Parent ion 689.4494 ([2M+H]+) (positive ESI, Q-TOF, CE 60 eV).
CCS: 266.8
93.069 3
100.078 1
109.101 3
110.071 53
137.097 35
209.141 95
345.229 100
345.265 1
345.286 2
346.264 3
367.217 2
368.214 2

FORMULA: C19H28N4O2
FRAGMENTS: 345.229 C19H29N4O2+; 209.141 C10H17N4O+; 137.097 C9H13O+; 110.071 C5H8N3+; 93.069 C7H9+
SMILES: c12nnc(C3CC(OC)CN3C(=O)C=C3CCC(C)CC3)n1CCC2
